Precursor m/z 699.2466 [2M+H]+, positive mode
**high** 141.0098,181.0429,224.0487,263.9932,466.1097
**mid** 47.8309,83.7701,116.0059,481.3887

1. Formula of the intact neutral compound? C17H20ClN3O3
2. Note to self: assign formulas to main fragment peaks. 181.0429 C10H10ClO+; 141.0098 C7H6ClO+
3. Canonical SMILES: CCc1onc(C)c1NC(=O)N1CCC(Oc2ccccc2Cl)C1
4. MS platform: Bruker timsTOF Pro 2
5. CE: 60 eV
6. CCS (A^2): 245.4
